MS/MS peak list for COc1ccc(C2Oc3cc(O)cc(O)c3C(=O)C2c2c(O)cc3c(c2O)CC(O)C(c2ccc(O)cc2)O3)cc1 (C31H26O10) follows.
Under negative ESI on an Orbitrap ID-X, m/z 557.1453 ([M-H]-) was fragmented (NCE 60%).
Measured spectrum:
big peaks, > 30 % at m/z 57.0342 [C3H5O-]; 125.0240 [C6H5O3-]; 281.0442 [C16H9O5-]; 282.0522 [C16H10O5-].
mid-size peaks, 5–30 % at m/z 83.0135; 176.0110 [C9H4O4-]; 253.0496 [C15H9O4-]; 254.0574 [C15H10O4-]; 280.0366 [C16H8O5-]; 297.0756 [C17H13O5-].
small peaks, ≤ 5 % at m/z 107.0498 [C7H7O-]; 135.0449 [C8H7O2-].
